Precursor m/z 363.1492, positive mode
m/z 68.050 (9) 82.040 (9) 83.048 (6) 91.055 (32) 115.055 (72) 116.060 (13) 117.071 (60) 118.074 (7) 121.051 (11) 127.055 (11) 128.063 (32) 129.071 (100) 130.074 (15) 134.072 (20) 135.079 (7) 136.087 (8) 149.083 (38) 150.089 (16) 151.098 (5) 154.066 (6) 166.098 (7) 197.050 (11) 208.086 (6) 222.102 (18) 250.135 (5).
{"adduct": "[M+H]+", "neutral_mass": "362.1413", "candidate_formulas": "C17H22N4O3S (+1.8 ppm), C11H23N8O2PS (+4.7 ppm), C19H20F2N2O3 (-6.3 ppm), C10H27N4O6PS (+8.4 ppm); 92 CHNOPSFCl formulas within 10 ppm", "formula": "C17H22N4O3S", "precursor_ion": "C17H23N4O3S+", "fragments": "197.050 C7H9N4OS+; 149.083 C7H9N4+; 134.072 C7H8N3+; 121.051 C5H5N4+; 117.071 C9H9+; 115.055 C9H7+; 91.055 C7H7+; 82.040 C3H4N3+", "diagnostic_ions": "91.055 = benzyl/tropylium", "groups": "methoxy; sulfonamide; benzene ring", "smiles": "COCc1nc2n(n1)CCCC2NS(=O)(=O)C1Cc2ccccc2C1", "instrument": "Bruker timsTOF Pro 2", "collision_energy": "60 eV", "ccs": "180.4"}
